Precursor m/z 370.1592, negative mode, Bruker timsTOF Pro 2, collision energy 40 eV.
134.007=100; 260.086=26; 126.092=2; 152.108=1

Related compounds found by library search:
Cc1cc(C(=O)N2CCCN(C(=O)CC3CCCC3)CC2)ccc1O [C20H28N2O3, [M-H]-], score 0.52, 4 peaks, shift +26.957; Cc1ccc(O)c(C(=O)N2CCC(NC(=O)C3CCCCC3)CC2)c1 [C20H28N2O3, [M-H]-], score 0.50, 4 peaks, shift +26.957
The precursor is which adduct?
[M-H]-
Which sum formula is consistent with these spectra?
C20H25N3O2S
Write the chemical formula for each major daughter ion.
260.086 C13H14N3OS-; 134.007 C7H4NS-
Deduced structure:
O=C(NCc1nc2ccccc2s1)C1CCCN1C(=O)C1CCCCC1
